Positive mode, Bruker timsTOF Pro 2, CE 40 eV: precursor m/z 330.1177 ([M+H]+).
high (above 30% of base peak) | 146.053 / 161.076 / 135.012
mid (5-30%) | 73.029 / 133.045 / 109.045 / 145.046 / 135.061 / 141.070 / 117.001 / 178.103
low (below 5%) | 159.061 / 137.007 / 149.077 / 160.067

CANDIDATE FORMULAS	C15H18ClF2N3O (-0.7 ppm), C10H15F4N5O3 (-2.1 ppm), C15H20FNO4S (+2.2 ppm), C8H15ClF3N9 (+4.0 ppm); 55 CHNOPSFCl formulas within 10 ppm
FORMULA	C15H20FNO4S
FRAGMENTS	161.076 C11H10F+; 146.053 C10H7F+; 135.012 C4H7O3S+; 133.045 C9H6F+; 109.045 C7H6F+
GROUPS	amide, sulfone, benzene ring, aryl fluoride
SMILES	CS(=O)(=O)CCC(=O)NCC1CCOC1c1ccc(F)cc1
